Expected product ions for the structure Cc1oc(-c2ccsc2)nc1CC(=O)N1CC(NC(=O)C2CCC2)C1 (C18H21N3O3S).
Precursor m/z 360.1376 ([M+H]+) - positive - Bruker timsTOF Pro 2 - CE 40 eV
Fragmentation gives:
tall, over 30% at m/z 178.033 [C9H8NOS+] / 206.028 [C10H8NO2S+].
medium, 5 to 30% at m/z 110.007 / 110.991 / 155.119 [C8H15N2O+] / 156.103 / 279.082.
short, up to 5% at m/z 82.066 [C5H8N+] / 97.029 / 128.071 / 205.044 [C10H9N2OS+] / 223.054 / 224.038 / 260.087 [C13H14N3OS+] / 278.097 [C13H16N3O2S+].
